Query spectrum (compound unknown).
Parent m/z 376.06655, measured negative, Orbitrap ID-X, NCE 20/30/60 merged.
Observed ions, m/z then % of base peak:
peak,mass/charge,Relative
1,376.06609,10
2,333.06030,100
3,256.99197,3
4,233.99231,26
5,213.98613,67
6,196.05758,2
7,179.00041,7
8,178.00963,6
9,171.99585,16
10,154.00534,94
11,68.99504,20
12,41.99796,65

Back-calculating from [M-H]-, 376.06655 + 1.0073 yields a neutral mass of 377.0738 Da.
formula_candidates=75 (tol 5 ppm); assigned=C15H15ClF3N3O3; error=-4.2 ppm; rdbe=8
Main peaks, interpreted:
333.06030 C14H13ClF3N2O2-, loss of isocyanic acid (CHNO)
179.00041 C8H4ClN2O-, loss of C7H10F3NO2
68.99504 CF3-, loss of C14H14ClN3O3
41.99796 CNO-, loss of C14H14ClF3N2O2; cyanate
Rough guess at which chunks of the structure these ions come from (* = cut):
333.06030 *N(CCCC)C(=O)C(*)(NC(=O)c1cccc(Cl)c1)C(F)(F)F
68.99504 *C(F)(F)F
The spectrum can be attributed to N-[1-butyl-2,5-dioxo-4-(trifluoromethyl)-4-imidazolidinyl]-3-chlorobenzamide, C15H15ClF3N3O3, CCCCN1C(=O)NC(NC(=O)c2cccc(Cl)c2)(C(F)(F)F)C1=O.
